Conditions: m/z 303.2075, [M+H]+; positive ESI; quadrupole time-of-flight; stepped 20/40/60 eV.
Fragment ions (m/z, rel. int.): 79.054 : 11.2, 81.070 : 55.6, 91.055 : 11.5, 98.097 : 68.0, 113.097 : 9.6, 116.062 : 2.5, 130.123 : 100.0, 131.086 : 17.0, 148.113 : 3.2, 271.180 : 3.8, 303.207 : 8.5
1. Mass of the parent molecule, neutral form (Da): 302.1994
2. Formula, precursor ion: C18H27N2O2+
3. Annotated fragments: 271.180 C17H23N2O+; 131.086 C10H11+; 130.123 C7H16NO+; 113.097 C7H13O+; 98.097 C6H12N+; 91.055 C7H7+; 81.070 C6H9+; 79.054 C6H7+
4. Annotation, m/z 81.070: C6H9+
5. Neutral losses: CH4O (methanol) to 271.180
6. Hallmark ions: 91.055 = benzyl/tropylium
7. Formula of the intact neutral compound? C18H26N2O2
8. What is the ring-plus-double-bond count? 7
9. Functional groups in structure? methoxy; urea; benzene ring
10. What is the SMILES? c1ccc2c(c1)CC(NC(=O)NC1CCCCC1OC)C2C
